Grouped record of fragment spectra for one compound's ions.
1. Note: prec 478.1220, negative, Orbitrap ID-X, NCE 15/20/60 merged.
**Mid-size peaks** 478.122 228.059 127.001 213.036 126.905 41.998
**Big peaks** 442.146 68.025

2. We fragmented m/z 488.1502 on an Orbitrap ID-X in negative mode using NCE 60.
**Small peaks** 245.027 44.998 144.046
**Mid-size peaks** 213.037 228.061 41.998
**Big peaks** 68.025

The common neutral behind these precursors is 443.1526 from 478.1220 as [M+Cl]-; 443.1520 from 488.1502 as [M+HCOO]-.
{"formula": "C23H21N7OS", "fragments": "from the [M+HCOO]- precursor, 228.061 C12H10N3S-, 68.025 C2H2N3-, 41.998 CNO-", "smiles": "C(NC(=O)c1cc(-c2cccs2)nc2c1c(C)nn2C)c1ccccc1Cn1cncn1"}
